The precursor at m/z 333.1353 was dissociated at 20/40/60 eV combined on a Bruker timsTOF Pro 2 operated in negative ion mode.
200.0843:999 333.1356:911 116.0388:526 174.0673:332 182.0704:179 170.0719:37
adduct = [M-H]-
formula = C19H18N4O2
precursor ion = C19H17N4O2-
fragments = 200.0843 C11H10N3O-, 174.0673 C9H8N3O-, 116.0388 C7H4N2-
smiles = Cc1ccc(-c2nc(-c3ccc(C(=O)NC4CC4)cc3)no2)nc1C
